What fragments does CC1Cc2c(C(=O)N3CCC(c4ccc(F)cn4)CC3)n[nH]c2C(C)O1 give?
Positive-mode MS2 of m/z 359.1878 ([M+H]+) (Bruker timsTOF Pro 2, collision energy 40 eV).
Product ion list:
197.093|2;
181.114|27;
179.082|100;
164.088|11;
135.056|42
